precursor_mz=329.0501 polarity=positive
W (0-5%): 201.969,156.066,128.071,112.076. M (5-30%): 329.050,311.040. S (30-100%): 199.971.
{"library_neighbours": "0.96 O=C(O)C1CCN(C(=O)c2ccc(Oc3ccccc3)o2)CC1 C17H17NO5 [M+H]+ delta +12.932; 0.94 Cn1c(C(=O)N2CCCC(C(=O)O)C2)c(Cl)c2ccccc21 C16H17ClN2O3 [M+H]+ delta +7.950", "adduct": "[M+H]+", "neutral_mass": "328.0423", "formula": "C13H17BrN2O3", "fragments": "311.040 C13H16BrN2O2+; 199.971 C7H7BrNO+; 156.066 C7H10NO3+; 112.076 C6H10NO+", "rdbe": "6", "smiles": "CCn1cc(Br)cc1C(=O)N1CCCC(C(=O)O)C1", "instrument": "Bruker timsTOF Pro 2", "collision_energy": "20 eV", "ccs": "163.5"}
